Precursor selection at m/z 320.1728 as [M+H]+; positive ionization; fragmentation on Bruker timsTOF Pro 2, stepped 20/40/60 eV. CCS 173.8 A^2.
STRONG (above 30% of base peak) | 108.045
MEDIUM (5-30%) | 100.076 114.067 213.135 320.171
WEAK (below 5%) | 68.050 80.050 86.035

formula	C15H21N5O3
smiles	CCn1c(C2CC(OC)CN2C(=O)c2cc[nH]c2C)n[nH]c1=O
